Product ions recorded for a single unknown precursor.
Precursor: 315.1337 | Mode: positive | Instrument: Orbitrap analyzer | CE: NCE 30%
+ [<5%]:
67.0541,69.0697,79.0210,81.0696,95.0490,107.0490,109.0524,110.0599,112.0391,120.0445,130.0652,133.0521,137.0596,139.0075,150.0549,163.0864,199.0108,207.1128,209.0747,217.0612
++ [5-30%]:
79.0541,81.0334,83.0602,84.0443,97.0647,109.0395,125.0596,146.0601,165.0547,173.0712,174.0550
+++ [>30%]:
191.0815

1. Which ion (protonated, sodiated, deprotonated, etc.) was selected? [M+H]+
2. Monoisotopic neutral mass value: 314.1267
3. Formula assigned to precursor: C17H19N2O4+
4. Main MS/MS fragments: 191.0815 C10H11N2O2+; 83.0602 C4H7N2+; 79.0541 C6H7+
5. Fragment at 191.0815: C10H11N2O2+
6. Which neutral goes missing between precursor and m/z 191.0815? C7H8O2
7. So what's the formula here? C17H18N2O4
8. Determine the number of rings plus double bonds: 10
9. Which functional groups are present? benzene ring
10. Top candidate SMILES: c1ccc2c(c1)OCC(Cc1noc(C3CC4CCC3O4)n1)O2
